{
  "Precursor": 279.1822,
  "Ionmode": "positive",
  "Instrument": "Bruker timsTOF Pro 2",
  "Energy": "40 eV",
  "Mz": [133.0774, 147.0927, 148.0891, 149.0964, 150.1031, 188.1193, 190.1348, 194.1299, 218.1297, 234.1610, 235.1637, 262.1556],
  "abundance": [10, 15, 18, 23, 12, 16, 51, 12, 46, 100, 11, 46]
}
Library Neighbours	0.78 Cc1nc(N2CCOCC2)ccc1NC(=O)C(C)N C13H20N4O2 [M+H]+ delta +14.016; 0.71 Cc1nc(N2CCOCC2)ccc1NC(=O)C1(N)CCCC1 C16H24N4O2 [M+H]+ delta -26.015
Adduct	[M+H]+
Candidate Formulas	C14H22N4O2 (+2.3 ppm), C14H30OS2 (+4.0 ppm), C9H23ClN8 (+5.4 ppm), C11H26N4O2S (-9.8 ppm); 8 CHNOPSFCl formulas within 10 ppm
Formula	C14H22N4O2
Rdbe	6
Smiles	Cc1nc(N2CCOCC2)ccc1NC(=O)C(C)(C)N
